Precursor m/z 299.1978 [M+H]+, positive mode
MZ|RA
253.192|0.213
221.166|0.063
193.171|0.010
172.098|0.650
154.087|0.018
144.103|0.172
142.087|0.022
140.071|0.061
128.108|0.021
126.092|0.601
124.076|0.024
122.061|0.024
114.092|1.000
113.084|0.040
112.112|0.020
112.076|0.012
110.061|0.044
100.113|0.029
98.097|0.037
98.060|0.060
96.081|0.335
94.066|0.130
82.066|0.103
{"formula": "C15H26N2O4", "neutral_losses": "CH2O2 (formic acid (or H2O + CO)) to 253.192", "smiles": "COCC1(C(=O)O)CCCN1CC(=O)N1CCCCCC1", "instrument": "Bruker timsTOF Pro 2", "collision_energy": "40 eV"}
